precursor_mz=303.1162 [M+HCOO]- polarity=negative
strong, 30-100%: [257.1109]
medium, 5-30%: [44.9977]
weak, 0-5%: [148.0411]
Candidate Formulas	C12H16F2N2O2 (+0.1 ppm), C17H19Cl (+1.8 ppm), C13H20FO2P (-1.9 ppm); 8 CHNOPSFCl formulas within 5 ppm
Formula	C12H16F2N2O2
Precursor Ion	C13H17F2N2O4-
Smiles	Cc1ccc(NC(=O)C(C)N)cc1OCC(F)F
Instrument	Orbitrap ID-X
Collision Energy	NCE 20%
